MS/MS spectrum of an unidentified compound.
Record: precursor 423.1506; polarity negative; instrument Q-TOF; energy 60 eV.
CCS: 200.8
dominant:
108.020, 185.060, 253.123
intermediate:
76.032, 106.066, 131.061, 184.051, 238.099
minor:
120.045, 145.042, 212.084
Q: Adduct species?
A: [M-H]-
Q: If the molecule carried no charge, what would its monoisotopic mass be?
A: 424.1569
Q: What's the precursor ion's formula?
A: C22H23N4O3S-
Q: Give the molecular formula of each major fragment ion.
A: 238.099 C14H12N3O-, 184.051 C10H6N3O-, 108.020 C4H2N3O-, 106.066 C7H8N-, 76.032 C6H4-
Q: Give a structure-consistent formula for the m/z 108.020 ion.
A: C4H2N3O-
Q: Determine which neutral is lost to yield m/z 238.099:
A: C8H11NO2S
Q: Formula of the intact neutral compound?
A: C22H24N4O3S
Q: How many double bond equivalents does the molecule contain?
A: 13
Q: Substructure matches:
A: amide; aniline nitrogen; sulfonamide; benzene ring; pyrazole
Q: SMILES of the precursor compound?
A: CC(C1CC1)n1nccc1NC(=O)c1cccc(S(=O)(=O)N(C)c2ccccc2)c1
